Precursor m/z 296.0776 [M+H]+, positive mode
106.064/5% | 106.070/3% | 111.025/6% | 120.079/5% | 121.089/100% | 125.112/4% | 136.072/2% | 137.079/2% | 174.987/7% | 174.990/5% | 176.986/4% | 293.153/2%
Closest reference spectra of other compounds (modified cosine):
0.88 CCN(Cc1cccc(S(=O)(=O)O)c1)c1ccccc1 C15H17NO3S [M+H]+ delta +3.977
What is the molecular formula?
C14H17NO2S2
Precursor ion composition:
C14H18NO2S2+
Peak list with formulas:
174.990 C6H7O2S2+; 121.089 C8H11N+; 120.079 C8H10N+; 111.025 C6H7S+; 106.064 C7H8N+
Molecular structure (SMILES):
CCc1ccccc1NS(=O)(=O)c1cc(C)sc1C
Instrument:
Bruker timsTOF Pro 2
CE:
20 eV
CCS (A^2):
165.4
